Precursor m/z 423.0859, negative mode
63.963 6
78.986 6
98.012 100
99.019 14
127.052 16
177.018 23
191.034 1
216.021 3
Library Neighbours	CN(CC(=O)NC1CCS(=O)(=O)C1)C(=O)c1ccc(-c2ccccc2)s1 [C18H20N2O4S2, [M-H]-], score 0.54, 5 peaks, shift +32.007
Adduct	[M-H]-
Neutral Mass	424.0927
Candidate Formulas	C19H21FN2O4S2 (+1.2 ppm), C17H23F2O6PS (+2.5 ppm), C19H16ClF3N4O2 (+4.2 ppm), C14H16N8O6S (+4.3 ppm), C16H17FN6O5S (-7.9 ppm); 276 CHNOPSFCl formulas within 10 ppm
Formula	C19H21FN2O4S2
Name	N-(1,1-dioxo-1lambda6-thiolan-3-yl)-2-{N-ethyl-1-[5-(4-fluorophenyl)thiophen-2-yl]formamido}acetamide
Smiles	CCN(CC(=O)NC1CCS(=O)(=O)C1)C(=O)c1ccc(-c2ccc(F)cc2)s1
Instrument	Bruker timsTOF Pro 2
Collision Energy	60 eV
Ccs	203.9
